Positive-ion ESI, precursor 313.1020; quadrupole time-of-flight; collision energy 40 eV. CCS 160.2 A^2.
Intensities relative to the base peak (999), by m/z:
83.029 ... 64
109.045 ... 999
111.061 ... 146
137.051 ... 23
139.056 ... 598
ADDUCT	[M+H]+
FORMULA	C14H17FN2O3S
GROUPS	amide; methoxy; urea; thioether; benzene ring; aryl fluoride
SMILES	COc1ccc(F)cc1CSCC(=O)NC(=O)NC1CC1
NAME	3-cyclopropyl-1-(2-{[(5-fluoro-2-methoxyphenyl)methyl]sulfanyl}acetyl)urea
